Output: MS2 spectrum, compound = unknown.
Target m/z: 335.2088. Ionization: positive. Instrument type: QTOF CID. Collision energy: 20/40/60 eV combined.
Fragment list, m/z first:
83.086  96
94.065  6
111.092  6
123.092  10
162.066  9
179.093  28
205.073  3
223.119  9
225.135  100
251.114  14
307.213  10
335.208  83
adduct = [M+H]+
neutral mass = 334.2005
precursor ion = C17H27N4O3+
fragments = 307.213 C16H27N4O2+, 251.114 C11H15N4O3+, 225.135 C10H17N4O2+, 179.093 C8H11N4O+, 83.086 C6H11+
neutral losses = CO (carbon monoxide) to 307.213
formula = C17H26N4O3
rdbe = 7
groups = ester; amide; piperidine
smiles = C=CC(C)(CC)C(=O)N1CCC(c2nc(C(=O)OCC)n[nH]2)CC1
